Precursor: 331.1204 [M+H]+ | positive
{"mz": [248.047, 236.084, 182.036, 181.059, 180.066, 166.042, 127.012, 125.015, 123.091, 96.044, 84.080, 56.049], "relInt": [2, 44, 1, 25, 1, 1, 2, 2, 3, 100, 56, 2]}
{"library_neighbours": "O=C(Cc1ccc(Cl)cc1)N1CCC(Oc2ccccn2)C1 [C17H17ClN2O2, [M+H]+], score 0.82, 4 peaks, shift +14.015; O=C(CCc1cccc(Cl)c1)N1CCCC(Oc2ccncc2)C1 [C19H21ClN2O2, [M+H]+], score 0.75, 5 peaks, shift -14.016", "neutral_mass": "330.1135", "formula": "C18H19ClN2O2", "fragments": "236.084 C13H15ClNO+, 96.044 C5H6NO+, 84.080 C5H10N+", "groups": "amide; benzene ring; pyridine; piperidine; aryl chloride", "smiles": "O=C(Cc1ccc(Cl)cc1)N1CCC(Oc2ccncc2)CC1", "instrument": "Orbitrap ID-X", "collision_energy": "30% (normalized)"}
